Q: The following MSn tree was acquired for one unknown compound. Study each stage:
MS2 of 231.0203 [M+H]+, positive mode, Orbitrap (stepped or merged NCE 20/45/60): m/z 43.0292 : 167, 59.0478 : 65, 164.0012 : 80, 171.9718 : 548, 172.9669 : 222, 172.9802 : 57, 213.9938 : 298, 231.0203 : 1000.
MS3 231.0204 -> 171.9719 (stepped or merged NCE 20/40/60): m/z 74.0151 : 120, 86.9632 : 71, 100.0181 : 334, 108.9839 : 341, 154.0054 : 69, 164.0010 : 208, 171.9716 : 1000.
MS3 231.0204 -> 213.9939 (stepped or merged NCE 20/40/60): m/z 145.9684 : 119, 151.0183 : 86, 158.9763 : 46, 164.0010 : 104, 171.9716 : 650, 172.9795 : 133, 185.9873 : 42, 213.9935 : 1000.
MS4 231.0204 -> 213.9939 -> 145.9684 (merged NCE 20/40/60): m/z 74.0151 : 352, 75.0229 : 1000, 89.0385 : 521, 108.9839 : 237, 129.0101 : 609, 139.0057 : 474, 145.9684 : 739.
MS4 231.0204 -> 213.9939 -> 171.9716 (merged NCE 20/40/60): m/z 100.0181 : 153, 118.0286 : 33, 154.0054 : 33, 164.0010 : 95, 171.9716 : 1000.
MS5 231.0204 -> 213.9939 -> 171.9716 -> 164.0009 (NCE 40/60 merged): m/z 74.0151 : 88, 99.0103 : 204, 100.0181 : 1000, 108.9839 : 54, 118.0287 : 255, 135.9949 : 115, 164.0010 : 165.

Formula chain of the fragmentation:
C8H9Cl2N4+ -(CH5N3)-> C7H4Cl2N+
C8H9Cl2N4+ -(H3N)-> C8H6Cl2N3+ -(C2H2N3)-> C6H4Cl2+
C8H9Cl2N4+ -(H3N)-> C8H6Cl2N3+ -(CH2N2)-> C7H4Cl2N+
1. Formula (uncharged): C8H8Cl2N4
2. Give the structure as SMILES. c1(C=NN=C(N)N)cccc(Cl)c1Cl
